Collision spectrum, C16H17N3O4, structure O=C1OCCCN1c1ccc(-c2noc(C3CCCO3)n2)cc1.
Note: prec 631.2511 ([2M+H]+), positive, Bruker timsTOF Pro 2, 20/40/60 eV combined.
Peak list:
ms2 = [(316.1296, 100, "C16H18N3O4+"), (288.0981, 2, "C14H14N3O4+"), (244.1093, 10, "C13H14N3O2+"), (218.0931, 10, "C11H12N3O2+"), (146.0722, 4, "C8H8N3+"), (71.0496, 2, "C4H7O+")]
CCS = 247.8
